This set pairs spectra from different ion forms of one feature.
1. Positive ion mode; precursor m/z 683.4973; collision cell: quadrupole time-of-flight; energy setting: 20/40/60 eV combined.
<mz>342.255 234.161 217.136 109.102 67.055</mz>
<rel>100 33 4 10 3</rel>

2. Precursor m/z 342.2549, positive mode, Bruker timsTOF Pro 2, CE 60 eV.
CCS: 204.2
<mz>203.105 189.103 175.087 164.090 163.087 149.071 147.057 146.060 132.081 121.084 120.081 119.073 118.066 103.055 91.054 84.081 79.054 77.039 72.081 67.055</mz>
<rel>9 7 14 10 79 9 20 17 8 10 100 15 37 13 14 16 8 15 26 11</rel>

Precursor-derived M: 341.2450 from 683.4973 as [2M+H]+, 341.2476 from 342.2549 as [M+H]+.
Top-ranked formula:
C21H31N3O
Interpreted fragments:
from the [2M+H]+ precursor, 342.255 C21H32N3O+, 234.161 C13H20N3O+, 109.102 C8H13+, 67.055 C5H7+
Propose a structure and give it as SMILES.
CCN1CCN(c2ccc(C(=O)NC(C)(C3CC3)C3CC3)cc2)CC1
